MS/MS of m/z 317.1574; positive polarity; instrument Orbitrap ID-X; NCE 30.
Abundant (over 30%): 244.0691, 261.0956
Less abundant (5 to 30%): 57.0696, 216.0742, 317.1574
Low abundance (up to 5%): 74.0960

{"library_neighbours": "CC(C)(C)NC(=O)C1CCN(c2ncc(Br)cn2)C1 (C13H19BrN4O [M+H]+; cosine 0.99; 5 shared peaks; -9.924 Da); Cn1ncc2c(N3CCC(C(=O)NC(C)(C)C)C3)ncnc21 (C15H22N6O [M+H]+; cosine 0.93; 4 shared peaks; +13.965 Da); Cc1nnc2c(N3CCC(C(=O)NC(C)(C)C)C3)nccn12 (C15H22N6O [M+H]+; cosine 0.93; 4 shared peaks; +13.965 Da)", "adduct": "[M+H]+", "candidate_formulas": "C19H24O2S (+1.3 ppm), C14H19F3N4O (-3.1 ppm), C9H25N4O6P (-3.3 ppm), C9H25FN6OS2 (-4.4 ppm); 18 CHNOPSFCl formulas within 5 ppm", "formula": "C14H19F3N4O", "neutral_losses": "C4H8 (butene) to 261.0956", "smiles": "N1(c2nccc(C(F)(F)F)n2)CCC(C(=O)NC(C)(C)C)C1"}
